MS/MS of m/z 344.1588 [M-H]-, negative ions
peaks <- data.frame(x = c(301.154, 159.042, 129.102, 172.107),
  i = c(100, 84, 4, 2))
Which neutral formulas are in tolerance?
C16H22F3N3O2 (-1.0 ppm), C19H24FN3S (-4.1 ppm), C14H21F6N3 (+6.1 ppm), C18H23N3O4 (-8.1 ppm); 42 CHNOPSFCl formulas within 10 ppm
Determine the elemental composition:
C16H22F3N3O2
Which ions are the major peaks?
301.154 C15H20F3N2O-; 159.042 C8H6F3-; 129.102 C6H13N2O-
Which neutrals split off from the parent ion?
CHNO (isocyanic acid) to 301.154
Any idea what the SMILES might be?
CC(C)CC(NC(N)=O)C(=O)NCCc1ccc(C(F)(F)F)cc1
Instrument:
Bruker timsTOF Pro 2
Energy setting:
stepped 20/40/60 eV
CCS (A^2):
182.3
